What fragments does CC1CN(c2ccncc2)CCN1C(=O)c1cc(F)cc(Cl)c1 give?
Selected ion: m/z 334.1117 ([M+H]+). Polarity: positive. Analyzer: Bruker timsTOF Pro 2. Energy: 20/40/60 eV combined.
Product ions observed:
   ProductMz    INTENSITY
-------------------------
      84.081            6
      93.058            7
     128.991           10
     135.092            7
     156.985           23
     240.059           16
     334.112          100
